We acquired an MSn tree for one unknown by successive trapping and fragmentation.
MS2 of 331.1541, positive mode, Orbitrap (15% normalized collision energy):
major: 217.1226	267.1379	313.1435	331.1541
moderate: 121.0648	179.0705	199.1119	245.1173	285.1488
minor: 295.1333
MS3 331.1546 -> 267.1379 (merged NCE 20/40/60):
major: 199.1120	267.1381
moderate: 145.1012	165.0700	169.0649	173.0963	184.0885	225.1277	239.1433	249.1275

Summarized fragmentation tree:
C19H23O5+ -(CH4O3)-> C18H19O2+
What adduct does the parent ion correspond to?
[M+H]+
Formula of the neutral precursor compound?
C19H22O5
What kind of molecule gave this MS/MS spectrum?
Prenol lipids / Terpene lactones
Report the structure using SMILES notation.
CC1=CC(=O)CC2C1(O)CCC(C)C21CC(c2ccoc2)OC1=O
Which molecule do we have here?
5'-(furan-3-yl)-4a-hydroxy-4,7-dimethylspiro[5,6,7,8a-tetrahydro-1H-naphthalene-8,3'-oxolane]-2,2'-dione
What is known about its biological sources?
Croton schiedeanus
